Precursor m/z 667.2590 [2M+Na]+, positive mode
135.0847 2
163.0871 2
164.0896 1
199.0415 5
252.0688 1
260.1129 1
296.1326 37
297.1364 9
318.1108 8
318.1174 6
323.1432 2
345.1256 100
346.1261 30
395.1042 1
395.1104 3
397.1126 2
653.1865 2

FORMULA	C16H22N2O3S
FRAGMENTS	296.1326 C15H22NO3S+; 199.0415 C9H11O3S+
GROUPS	methoxy; nitrile; sulfonamide; benzene ring
NAME	N-(1-cyano-1-cyclopropylethyl)-4-(2-methoxyethyl)-N-methylbenzene-1-sulfonamide
SMILES	COCCc1ccc(S(=O)(=O)N(C)C(C)(C#N)C2CC2)cc1
INSTRUMENT	Bruker timsTOF Pro 2
COLLISION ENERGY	stepped 20/40/60 eV
CCS	247.7
